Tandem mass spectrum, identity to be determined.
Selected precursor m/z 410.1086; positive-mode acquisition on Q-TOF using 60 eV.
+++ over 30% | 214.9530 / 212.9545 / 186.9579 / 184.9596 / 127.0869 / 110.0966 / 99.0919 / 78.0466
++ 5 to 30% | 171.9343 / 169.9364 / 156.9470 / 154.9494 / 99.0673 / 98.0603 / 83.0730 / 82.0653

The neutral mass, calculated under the [M+H]+ assumption, is 410.1086 - 1.0073 = 409.1013 Da.
Elemental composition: C18H24BrN3O3, +3.0 ppm, RDBE 8.
Fragment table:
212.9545 C8H6BrO2+, loss of C10H19N3O
184.9596 C7H6BrO+, loss of C11H19N3O2
127.0869 C6H11N2O+, loss of C12H14BrNO2
110.0966 C7H12N+, loss of C11H13BrN2O3
99.0919 C5H11N2+, loss of C13H14BrNO3
Likely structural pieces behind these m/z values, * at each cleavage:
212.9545 *C(=O)c1cc(OC)ccc1Br
184.9596 *c1cc(OC)ccc1Br
99.0919 *NC1CCN(*)CC1
The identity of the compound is COc1ccc(Br)c(C(=O)NC2CCN(C3CCN(C)C3=O)CC2)c1, formula C18H24BrN3O3.
